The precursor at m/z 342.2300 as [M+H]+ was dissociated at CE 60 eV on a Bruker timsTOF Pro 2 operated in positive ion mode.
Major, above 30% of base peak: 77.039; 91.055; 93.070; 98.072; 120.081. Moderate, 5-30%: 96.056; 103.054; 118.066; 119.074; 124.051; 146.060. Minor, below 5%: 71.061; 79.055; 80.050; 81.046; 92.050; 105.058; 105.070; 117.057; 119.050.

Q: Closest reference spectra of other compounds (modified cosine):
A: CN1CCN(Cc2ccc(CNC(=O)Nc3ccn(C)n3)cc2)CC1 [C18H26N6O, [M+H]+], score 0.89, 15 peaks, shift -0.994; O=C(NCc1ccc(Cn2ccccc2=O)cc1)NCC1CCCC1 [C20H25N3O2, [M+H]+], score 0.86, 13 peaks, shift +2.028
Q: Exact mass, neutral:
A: 341.2216
Q: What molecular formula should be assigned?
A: C19H27N5O
Q: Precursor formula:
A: C19H28N5O+
Q: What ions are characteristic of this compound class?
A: 91.055 = benzyl/tropylium, 77.039 = phenyl
Q: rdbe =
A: 9
Q: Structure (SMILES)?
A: CC1CCCN(Cc2ccc(CNC(=O)Nc3cnn(C)c3)cc2)C1
